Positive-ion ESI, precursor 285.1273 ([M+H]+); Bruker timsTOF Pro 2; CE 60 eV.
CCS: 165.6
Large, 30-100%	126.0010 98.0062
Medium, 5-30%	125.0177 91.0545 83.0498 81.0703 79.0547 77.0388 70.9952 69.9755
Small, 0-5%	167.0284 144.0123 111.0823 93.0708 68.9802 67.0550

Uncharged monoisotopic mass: 284.1195. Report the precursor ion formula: C13H21N2O3S+. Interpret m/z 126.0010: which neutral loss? C8H17NO2. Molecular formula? C13H20N2O3S. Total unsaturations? 5. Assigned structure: COCC(NC(=O)c1cc(C)sn1)C1CCOCC1.
